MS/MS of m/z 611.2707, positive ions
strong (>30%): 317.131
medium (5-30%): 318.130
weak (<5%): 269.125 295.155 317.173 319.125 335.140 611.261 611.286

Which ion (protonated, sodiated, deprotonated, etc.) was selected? [2M+Na]+
Write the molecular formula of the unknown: C15H22N2O2S
MS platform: Bruker timsTOF Pro 2
Collision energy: 20/40/60 eV combined
CCS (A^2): 266.1
